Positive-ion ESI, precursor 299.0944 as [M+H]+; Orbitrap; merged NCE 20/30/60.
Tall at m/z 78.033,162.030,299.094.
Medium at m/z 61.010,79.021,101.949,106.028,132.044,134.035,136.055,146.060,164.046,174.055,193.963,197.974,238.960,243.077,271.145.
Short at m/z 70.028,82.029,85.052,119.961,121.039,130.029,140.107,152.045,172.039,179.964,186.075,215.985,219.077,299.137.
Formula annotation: C15H11FN4O2. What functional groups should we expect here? amide; benzene ring; pyridine; aryl fluoride. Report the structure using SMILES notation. O=C(c1ccc2n[nH]c(=O)n2c1)N1CCc2cc(F)ccc21.
